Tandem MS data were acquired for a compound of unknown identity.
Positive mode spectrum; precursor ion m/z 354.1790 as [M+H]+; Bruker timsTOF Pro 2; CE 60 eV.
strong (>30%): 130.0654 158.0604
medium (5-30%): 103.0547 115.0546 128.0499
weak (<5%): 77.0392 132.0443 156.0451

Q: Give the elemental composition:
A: C18H22F3N3O
Q: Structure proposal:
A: CC1(C)CN(CC(F)(F)F)CCN1Cc1cc2ccccc2[nH]c1=O
